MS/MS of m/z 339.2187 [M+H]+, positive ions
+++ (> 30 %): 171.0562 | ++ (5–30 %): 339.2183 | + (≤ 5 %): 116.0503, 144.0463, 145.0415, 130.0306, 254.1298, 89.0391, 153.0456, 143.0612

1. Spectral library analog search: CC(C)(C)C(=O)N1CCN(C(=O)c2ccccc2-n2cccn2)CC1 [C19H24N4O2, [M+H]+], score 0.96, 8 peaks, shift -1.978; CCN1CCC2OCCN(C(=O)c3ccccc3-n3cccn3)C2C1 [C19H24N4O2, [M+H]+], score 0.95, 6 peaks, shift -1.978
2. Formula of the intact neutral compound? C20H26N4O
3. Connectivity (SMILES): O=C(c1ccccc1-n1cccn1)N1CCCC(N2CCCCC2)C1
4. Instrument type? Bruker timsTOF Pro 2
5. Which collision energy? stepped 20/40/60 eV
6. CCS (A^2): 173.1
